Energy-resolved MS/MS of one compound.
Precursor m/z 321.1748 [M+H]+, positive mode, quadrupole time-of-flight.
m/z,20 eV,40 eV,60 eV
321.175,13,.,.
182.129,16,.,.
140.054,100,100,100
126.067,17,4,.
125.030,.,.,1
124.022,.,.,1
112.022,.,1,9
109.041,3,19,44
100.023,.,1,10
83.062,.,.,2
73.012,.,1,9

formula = C16H24N4OS
smiles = Cc1csc(C(C)(C)NC(=O)c2cc(C)n(C(C)(C)C)n2)n1
